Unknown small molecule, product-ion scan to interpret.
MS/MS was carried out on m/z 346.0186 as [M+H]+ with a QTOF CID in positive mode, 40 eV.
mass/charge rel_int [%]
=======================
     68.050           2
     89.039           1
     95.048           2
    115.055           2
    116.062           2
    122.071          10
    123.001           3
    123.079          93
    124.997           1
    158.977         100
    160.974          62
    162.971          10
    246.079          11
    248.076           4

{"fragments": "158.977 C7H5Cl2+; 122.071 C6H8N3+", "formula": "C13H13Cl2N3O2S", "rdbe": "8", "smiles": "O=S(=O)(Cc1nc(C2CC2)n[nH]1)Cc1c(Cl)cccc1Cl"}
